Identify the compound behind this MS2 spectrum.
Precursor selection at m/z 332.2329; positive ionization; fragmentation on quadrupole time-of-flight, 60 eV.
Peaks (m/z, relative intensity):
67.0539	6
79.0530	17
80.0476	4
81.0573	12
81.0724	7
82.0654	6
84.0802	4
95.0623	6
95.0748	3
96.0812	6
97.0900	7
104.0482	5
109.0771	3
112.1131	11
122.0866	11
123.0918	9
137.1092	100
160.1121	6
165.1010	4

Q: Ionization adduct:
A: [M+H]+
Q: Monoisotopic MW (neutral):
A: 331.2260
Q: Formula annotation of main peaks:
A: 137.1092 C8H13N2+, 81.0573 C5H7N+, 79.0530 C6H7+
Q: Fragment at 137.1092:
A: C8H13N2+
Q: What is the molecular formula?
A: C19H29N3O2
Q: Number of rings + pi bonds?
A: 7
Q: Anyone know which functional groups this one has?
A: amide; tertiary amine; benzene ring; piperidine
Q: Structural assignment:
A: CCN(CC)C(=O)c1cccc(NC(=O)CN2CCCCC2C)c1
